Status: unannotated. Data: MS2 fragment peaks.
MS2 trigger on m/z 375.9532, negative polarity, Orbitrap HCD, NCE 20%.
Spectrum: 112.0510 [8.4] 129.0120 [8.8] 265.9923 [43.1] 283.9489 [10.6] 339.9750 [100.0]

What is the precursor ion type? [M+Cl]-. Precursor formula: C12H12BrClN3O2S-. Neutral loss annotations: ClH (hydrogen chloride) to 339.9750. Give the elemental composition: C12H12BrN3O2S. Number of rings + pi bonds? 8. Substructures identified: amide; thioether; benzene ring; aryl bromide. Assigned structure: c1(NC(=O)CSc2nnc(CC)o2)cccc(Br)c1.
